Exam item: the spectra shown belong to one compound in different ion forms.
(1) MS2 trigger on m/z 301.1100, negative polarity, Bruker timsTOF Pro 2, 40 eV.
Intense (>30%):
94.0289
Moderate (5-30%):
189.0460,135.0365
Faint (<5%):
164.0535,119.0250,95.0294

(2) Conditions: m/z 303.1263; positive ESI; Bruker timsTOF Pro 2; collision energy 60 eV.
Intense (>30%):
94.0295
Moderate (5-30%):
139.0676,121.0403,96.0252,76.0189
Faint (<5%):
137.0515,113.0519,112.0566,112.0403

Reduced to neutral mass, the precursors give 302.1173 from 301.1100 as [M-H]-; 302.1190 from 303.1263 as [M+H]+.
formula	C15H15FN4O2
fragments	from the [M+H]+ precursor, 139.0676 C7H8FN2+; 137.0515 C7H6FN2+; 113.0519 C5H6FN2+; 96.0252 C5H3FN+
smiles	O=C(c1cc(O)ccn1)N1CCN(c2ccc(F)cn2)CC1
name	2-[4-(5-fluoropyridin-2-yl)piperazine-1-carbonyl]pyridin-4-ol
